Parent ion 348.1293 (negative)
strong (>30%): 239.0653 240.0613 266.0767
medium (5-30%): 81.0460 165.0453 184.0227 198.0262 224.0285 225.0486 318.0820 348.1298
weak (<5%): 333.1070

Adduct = [M-H]-
Formula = C19H19N5S
Precursor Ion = C19H18N5S-
Groups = benzene ring; thiophene; pyrazole; pyrimidine
Smiles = Cc1nc(NC(C)c2ccnn2C)c2cc(-c3ccccc3)sc2n1
Instrument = Bruker timsTOF Pro 2
Collision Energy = 40 eV
Ccs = 190.4
